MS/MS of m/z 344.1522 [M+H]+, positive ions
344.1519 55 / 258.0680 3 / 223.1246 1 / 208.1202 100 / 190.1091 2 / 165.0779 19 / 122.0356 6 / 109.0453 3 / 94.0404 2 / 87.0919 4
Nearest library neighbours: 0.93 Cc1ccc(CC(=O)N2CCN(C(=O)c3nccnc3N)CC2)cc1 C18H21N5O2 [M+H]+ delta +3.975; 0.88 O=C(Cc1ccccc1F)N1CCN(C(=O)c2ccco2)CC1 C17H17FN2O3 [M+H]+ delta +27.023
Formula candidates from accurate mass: C17H18FN5O2 (+1.4 ppm), C14H19F6N3 (-9.9 ppm), C15H26N3O2PS (-9.9 ppm); 50 CHNOPSFCl formulas within 10 ppm
Give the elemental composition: C17H18FN5O2
Major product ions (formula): 109.0453 C7H6F+, 87.0919 C4H11N2+
Deduced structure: Nc1nccnc1C(=O)N1CCN(C(=O)Cc2ccc(F)cc2)CC1
Instrument: Bruker timsTOF Pro 2
CE: 20 eV
CCS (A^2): 169.1
